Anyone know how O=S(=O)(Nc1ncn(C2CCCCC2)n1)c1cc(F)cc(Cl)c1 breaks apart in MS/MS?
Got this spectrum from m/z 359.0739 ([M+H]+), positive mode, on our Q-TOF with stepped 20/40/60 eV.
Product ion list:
359.0742 0.401 [C14H17ClFN4O2S+]
276.9961 1.000 [C8H7ClFN4O2S+]
258.9858 0.045 [C8H5ClFN4OS+]
211.0187 0.080
199.0074 0.025
192.9527 0.023 [C6H3ClFO2S+]
184.0078 0.031
171.0127 0.098
136.0438 0.022
128.9908 0.078 [C6H3ClF+]
84.0441 0.161
